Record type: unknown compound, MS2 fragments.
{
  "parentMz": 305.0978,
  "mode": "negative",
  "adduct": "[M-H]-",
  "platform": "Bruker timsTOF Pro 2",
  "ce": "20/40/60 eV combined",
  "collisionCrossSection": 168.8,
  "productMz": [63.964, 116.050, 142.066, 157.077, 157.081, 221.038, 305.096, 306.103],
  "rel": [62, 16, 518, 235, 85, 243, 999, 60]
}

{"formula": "C15H18N2O3S", "smiles": "Cc1ccc2ncccc2c1S(=O)(=O)NCC(O)C1CC1"}
